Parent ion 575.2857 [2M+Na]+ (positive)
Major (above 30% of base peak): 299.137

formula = C15H20N2O3
fragments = 299.137 C15H20N2NaO3+
instrument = Bruker timsTOF Pro 2
collision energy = 20 eV
ccs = 233.5
